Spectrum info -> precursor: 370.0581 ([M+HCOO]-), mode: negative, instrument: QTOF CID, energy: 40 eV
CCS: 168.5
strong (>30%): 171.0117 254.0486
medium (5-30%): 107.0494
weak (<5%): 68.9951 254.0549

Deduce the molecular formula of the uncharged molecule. C12H14F3NO4S. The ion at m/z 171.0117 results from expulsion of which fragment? C6H8F3NO3. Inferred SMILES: COc1ccc(S(=O)(=O)N2CCC(O)(C(F)(F)F)C2)cc1.
